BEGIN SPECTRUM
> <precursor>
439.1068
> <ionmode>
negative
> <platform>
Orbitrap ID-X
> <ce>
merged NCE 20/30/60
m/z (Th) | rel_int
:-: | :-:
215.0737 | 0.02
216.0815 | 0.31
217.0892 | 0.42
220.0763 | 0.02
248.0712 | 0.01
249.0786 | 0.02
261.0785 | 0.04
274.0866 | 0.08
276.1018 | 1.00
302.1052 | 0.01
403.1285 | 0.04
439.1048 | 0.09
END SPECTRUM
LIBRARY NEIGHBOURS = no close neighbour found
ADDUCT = [M-H]-
CANDIDATE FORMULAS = C23H21ClN2O5 (+0.4 ppm), C12H19F2N8O6P (+1.7 ppm), C23H22FN2O2PS (+3.9 ppm), C23H24Cl2F2O2 (+4.4 ppm); 148 CHNOPSFCl formulas within 5 ppm
FORMULA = C23H21ClN2O5
FRAGMENTS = 403.1285 C23H19N2O5-, 274.0866 C18H12NO2-, 217.0892 C16H11N-, 216.0815 C16H10N-
RDBE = 14
CLASS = Alkaloids and derivatives / Harmala alkaloids
SMILES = COC(=O)c1ccc(C2c3[nH]c4ccccc4c3CC(C(=O)OC)N2C(=O)CCl)cc1
NAME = RSL3
